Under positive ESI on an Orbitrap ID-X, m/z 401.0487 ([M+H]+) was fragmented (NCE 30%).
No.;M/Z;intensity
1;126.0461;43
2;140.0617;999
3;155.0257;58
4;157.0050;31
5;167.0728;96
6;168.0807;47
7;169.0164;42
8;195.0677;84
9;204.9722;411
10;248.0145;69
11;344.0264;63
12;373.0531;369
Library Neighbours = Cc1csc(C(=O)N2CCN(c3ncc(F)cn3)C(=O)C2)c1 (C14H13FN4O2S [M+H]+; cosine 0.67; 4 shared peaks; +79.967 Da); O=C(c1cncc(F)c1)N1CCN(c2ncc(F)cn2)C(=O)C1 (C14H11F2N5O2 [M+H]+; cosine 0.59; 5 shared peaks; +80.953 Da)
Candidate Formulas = C12H17FN2O8S2 (+1.0 ppm), C15H14ClFN4O4S (+1.5 ppm), C23H12O5S (+2.2 ppm); 131 CHNOPSFCl formulas within 5 ppm
Formula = C15H14ClFN4O4S
Fragments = 373.0531 C14H15ClFN4O3S+, 204.9722 C7H6ClO3S+, 195.0677 C8H8FN4O+, 167.0728 C7H8FN4+, 140.0617 C6H7FN3+
Smiles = S(=O)(=O)(c1ccc(OC)c(Cl)c1)N1CCN(c2ncc(F)cn2)C(=O)C1
